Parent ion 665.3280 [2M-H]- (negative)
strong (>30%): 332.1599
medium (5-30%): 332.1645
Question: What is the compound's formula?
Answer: C17H23N3O4
Question: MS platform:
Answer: Bruker timsTOF Pro 2
Question: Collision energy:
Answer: 20 eV
Question: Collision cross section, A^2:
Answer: 259.0
